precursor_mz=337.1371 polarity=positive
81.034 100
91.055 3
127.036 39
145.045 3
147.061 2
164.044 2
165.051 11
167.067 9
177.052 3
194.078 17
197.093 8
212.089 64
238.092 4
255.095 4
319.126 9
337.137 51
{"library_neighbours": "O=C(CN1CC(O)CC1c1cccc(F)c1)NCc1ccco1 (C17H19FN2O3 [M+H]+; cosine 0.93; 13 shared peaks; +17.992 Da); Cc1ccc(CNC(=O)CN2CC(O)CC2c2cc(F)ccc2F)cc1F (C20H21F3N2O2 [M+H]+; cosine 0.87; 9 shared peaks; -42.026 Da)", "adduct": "[M+H]+", "formula": "C17H18F2N2O3", "fragments": "212.089 C11H12F2NO+; 194.078 C11H10F2N+; 127.036 C7H5F2+", "groups": "amide, alcohol, tertiary amine, benzene ring, pyrrolidine, furan, aryl fluoride", "smiles": "O=C(CN1CC(O)CC1c1ccc(F)c(F)c1)NCc1ccco1", "instrument": "Bruker timsTOF Pro 2", "collision_energy": "stepped 20/40/60 eV", "ccs": "177.4"}
